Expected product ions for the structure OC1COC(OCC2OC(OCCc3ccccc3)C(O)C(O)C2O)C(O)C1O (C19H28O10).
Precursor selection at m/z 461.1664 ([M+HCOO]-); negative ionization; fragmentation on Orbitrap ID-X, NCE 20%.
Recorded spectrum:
44.998,36
71.014,12
89.024,51
101.024,24
113.024,9
119.035,10
131.035,49
149.046,100
179.056,22
191.056,35
311.097,9
415.159,30
